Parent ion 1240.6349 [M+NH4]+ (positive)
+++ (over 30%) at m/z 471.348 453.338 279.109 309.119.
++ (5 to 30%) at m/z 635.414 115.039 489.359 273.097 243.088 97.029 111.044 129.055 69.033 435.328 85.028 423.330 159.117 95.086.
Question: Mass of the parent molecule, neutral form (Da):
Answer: 1222.5982
Question: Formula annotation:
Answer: C58H94O27
Question: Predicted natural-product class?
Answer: Terpenoids / Triterpenoids / Oleanane triterpenoids
Question: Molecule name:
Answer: Polygalasaponin V
Question: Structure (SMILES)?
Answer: CC1OC(OC2C(OC(=O)C34CCC(C)(C)CC3C3=CCC5C6(C)CC(O)C(OC7OC(CO)C(O)C(O)C7O)C(C)(CO)C6CCC5(C)C3(C)CC4)OC(CO)C(O)C2O)C(O)C(OC2OCC(O)(CO)C2O)C1OC1OCC(O)C(O)C1O
Question: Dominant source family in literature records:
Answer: Polygalaceae
Question: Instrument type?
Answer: Orbitrap ID-X
Question: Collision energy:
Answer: stepped or merged NCE 15/20/60
